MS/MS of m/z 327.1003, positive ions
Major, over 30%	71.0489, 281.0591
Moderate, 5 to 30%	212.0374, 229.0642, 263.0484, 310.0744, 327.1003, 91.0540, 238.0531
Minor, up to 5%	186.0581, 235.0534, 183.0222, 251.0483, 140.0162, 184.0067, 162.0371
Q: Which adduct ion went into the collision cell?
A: [M+H]+
Q: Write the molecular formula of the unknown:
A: C14H18N2O5S
Q: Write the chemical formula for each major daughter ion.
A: 310.0744 C14H16NO5S+, 281.0591 C12H13N2O4S+, 263.0484 C12H11N2O3S+, 238.0531 C11H12NO3S+, 229.0642 C9H13N2O3S+, 212.0374 C9H10NO3S+, 186.0581 C8H12NO2S+, 71.0489 C4H7O+
Q: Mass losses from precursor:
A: H3N (ammonia) to 310.0744, C2H6O (ethanol) to 281.0591
Q: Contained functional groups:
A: ester, amide, thiophene
Q: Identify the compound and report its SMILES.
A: CCOC(=O)c1sc(NC(=O)C2CCCO2)c(C(N)=O)c1C
Q: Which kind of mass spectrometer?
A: Orbitrap ID-X
Q: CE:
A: NCE 30
